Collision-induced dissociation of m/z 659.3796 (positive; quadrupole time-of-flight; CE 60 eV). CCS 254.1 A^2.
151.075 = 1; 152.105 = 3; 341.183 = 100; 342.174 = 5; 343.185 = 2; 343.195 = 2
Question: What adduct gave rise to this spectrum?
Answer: [2M+Na]+
Question: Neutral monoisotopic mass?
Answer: 318.1943
Question: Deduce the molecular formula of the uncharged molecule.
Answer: C18H26N2O3
Question: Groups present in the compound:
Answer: urea; benzene ring
Question: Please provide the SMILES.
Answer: O=C(NCCC1CCCCO1)NC1CCOC1c1ccccc1
